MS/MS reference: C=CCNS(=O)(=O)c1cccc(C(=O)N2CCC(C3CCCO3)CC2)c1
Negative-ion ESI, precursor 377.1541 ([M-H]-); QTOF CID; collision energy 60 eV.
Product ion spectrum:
LARGE (above 30% of base peak)	63.9624 [O2S-]	64.9701 [HO2S-]	120.0124 [C3H6NO2S-]
MEDIUM (5-30%)	93.0337 [C6H5O-]	215.0408	258.1507 [C16H20NO2-]	271.1449	274.1453
